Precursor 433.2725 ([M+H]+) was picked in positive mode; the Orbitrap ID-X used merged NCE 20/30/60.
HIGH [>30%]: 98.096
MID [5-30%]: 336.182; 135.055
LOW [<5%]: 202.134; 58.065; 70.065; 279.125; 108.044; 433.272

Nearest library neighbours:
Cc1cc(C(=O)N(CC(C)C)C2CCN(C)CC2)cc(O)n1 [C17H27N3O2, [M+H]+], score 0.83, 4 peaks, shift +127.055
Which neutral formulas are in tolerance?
C24H36F4O2 (+0.2 ppm), C23H37N4O2P (-0.4 ppm), C25H32N6O (+3.4 ppm); 35 CHNOPSFCl formulas within 5 ppm
From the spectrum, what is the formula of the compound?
C25H32N6O
Enter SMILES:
c1c(-c2ccncc2OCC2CCNCC2)cnn1-c1ccc(N2CCN(C)CC2)cc1
Title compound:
MELK-8a
